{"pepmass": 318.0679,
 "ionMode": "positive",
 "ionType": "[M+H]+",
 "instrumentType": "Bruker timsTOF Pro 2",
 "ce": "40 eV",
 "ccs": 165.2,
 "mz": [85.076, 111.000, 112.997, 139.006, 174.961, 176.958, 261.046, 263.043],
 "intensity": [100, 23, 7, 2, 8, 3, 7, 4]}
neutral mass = 317.0601
precursor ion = C12H17ClN3O3S+
fragments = 174.961 C6H4ClO2S+, 111.000 C6H4Cl+, 85.076 C4H9N2+
formula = C12H16ClN3O3S
smiles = CNC(=O)N1CCN(S(=O)(=O)c2ccc(Cl)cc2)CC1
